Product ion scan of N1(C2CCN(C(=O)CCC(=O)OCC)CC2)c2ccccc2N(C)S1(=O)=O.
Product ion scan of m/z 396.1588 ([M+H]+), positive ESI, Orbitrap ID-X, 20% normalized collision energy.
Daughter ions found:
[101.023, 3][C4H5O3+] [129.054, 8][C6H9O3+] [159.092, 4][C10H11N2+] [187.123, 23][C12H15N2+] [268.112, 6][C12H18N3O2S+] [269.129, 3][C16H17N2O2+] [286.155, 20][C16H20N3O2+] [332.197, 3][C18H26N3O3+] [350.116, 100][C16H20N3O4S+] [396.158, 15][C18H26N3O5S+]
